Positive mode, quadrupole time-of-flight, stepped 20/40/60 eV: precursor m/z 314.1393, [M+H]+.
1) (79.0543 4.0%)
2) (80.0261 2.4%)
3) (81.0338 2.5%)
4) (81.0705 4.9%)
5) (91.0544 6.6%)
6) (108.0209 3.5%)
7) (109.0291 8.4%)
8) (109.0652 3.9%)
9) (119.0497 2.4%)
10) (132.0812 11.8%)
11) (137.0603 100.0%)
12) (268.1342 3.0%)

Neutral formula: C18H19NO4
Motif-indicating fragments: 91.0544 = benzyl/tropylium
Canonical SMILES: CCCc1occc1C(=O)N1CCc2ccccc2C1C(=O)O
Identify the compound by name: 2-(2-propylfuran-3-carbonyl)-1,2,3,4-tetrahydroisoquinoline-1-carboxylic acid
